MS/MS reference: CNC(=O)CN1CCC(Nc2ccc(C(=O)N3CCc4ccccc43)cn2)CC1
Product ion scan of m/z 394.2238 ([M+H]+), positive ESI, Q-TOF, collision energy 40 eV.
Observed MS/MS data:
84.0812=14.7 [C5H10N+] 96.0814=100.0 [C6H10N+] 101.0714=30.1 [C4H9N2O+] 124.0763=12.5 [C7H10NO+] 155.1183=29.9 [C8H15N2O+] 173.0712=4.1 [C10H9N2O+] 240.1140=8.3 [C14H14N3O+] 275.1513=5.5 [C14H19N4O2+] 278.1292=4.6 [C17H16N3O+] 292.1450=49.4 [C18H18N3O+] 306.1612=17.9 [C19H20N3O+] 394.2251=6.8 [C22H28N5O2+]
Collision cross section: 200.1
